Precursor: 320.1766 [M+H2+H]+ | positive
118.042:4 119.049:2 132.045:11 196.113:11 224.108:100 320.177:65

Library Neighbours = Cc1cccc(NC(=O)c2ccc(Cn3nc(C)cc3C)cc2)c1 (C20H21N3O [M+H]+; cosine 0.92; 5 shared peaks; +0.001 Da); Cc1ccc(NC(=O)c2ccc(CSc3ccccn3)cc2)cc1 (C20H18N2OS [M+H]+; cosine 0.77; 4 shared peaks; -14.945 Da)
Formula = C17H20FN3O2
Fragments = 224.108 C12H15FNO2+; 196.113 C11H15FNO+
Smiles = COc1ccc(C(=O)N2CCCCC2Cn2cccn2)c(F)c1
Instrument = Bruker timsTOF Pro 2
Collision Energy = 20 eV
Ccs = 190.6
